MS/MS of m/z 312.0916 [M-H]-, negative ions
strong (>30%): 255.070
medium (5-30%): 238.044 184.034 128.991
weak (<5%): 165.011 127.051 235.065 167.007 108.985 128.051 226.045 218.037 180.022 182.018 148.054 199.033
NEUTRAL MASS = 313.0993
CANDIDATE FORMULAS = C14H17ClFN3O2 (-1.5 ppm), C15H21ClNO2P (-3.1 ppm), C11H17F2NO7 (+5.0 ppm), C10H10F3N9 (-7.2 ppm); 45 CHNOPSFCl formulas within 10 ppm
FORMULA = C14H17ClFN3O2
PRECURSOR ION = C14H16ClFN3O2-
SMILES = CNC(=O)NCCC(=O)NC1CC1c1ccc(Cl)c(F)c1
NAME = N-[(1R,2S)-2-(4-chloro-3-fluorophenyl)cyclopropyl]-3-[(methylcarbamoyl)amino]propanamide
INSTRUMENT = Bruker timsTOF Pro 2
COLLISION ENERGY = 20/40/60 eV combined
CCS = 183.0
